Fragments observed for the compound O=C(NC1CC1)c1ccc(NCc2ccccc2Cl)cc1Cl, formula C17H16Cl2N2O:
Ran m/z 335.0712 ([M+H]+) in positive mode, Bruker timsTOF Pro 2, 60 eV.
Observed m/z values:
89.039 / 12 | 99.000 / 7 | 125.016 / 100
